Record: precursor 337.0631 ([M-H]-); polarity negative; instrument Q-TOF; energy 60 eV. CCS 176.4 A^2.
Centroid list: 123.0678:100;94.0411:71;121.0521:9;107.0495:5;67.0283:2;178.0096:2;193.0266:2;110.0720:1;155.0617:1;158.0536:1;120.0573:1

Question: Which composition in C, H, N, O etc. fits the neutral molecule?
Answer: C15H16Cl2N4O
Question: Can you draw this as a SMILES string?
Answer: c1(Cl)cc(Cl)ccc1CC(C)C(=O)NCc1nccc(N)n1
Question: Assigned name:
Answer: N-[(4-aminopyrimidin-2-yl)methyl]-3-(2,4-dichlorophenyl)-2-methylpropanamide
